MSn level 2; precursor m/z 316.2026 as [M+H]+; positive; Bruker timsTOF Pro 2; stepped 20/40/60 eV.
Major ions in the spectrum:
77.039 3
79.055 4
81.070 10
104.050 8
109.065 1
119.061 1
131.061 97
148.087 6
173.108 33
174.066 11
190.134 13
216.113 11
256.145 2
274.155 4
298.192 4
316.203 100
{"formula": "C18H25N3O2", "smiles": "CC(C)n1c(CNC(=O)C(C)(O)C2CCC2)nc2ccccc21"}
